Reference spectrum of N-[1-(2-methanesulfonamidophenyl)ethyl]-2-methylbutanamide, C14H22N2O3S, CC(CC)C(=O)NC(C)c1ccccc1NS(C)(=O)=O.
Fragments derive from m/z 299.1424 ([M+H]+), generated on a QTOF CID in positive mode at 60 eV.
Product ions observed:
mz,intensity,formula
91.055,404,C7H7+
104.050,102,
117.058,100,C8H7N+
118.066,999,C8H8N+
119.074,641,C8H9N+
Ion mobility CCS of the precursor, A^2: 167.3
